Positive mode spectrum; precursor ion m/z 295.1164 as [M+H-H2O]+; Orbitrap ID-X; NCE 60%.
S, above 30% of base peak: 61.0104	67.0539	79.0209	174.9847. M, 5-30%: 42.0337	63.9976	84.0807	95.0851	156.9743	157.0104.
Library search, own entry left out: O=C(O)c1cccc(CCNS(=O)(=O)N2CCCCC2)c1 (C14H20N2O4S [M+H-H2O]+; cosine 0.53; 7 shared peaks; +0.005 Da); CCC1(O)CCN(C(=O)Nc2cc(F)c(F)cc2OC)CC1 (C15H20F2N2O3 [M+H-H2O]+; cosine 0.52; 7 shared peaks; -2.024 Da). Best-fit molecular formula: C14H15F3N4O. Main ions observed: 84.0807 C5H10N+; 67.0539 C5H7+; 42.0337 C2H4N+. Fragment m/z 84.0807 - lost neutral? C9H4F3N3. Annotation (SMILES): NC(CNC(=O)c1cccn2cc(C(F)(F)F)nc12)C1CC1.
